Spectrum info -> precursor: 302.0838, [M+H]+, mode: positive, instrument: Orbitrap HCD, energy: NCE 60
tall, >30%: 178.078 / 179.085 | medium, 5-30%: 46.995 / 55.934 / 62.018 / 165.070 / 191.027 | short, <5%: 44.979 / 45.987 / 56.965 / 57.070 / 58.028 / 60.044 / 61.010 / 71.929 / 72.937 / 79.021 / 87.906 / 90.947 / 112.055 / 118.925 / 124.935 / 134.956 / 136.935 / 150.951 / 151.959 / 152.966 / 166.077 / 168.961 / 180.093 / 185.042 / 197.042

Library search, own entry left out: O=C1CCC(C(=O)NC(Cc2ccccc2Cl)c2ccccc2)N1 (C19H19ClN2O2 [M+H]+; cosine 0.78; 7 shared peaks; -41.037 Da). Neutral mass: 301.0773. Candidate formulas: C11H22Cl2NO2P (0.0 ppm), C14H17F2NS2 (-1.7 ppm), C16H15NO3S (-2.5 ppm), C14H9F2N5O (-3.3 ppm), C7H14F2N5O4P (+4.6 ppm); 23 CHNOPSFCl formulas within 5 ppm. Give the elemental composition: C16H15NO3S. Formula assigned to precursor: C16H16NO3S+. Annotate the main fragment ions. 179.085 C14H11+; 178.078 C14H10+; 166.077 C13H10+; 165.070 C13H9+; 46.995 CH3S+. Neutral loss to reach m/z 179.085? C2H5NO3S. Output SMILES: CNC(=O)C1c2ccccc2-c2ccccc2CS1(=O)=O.
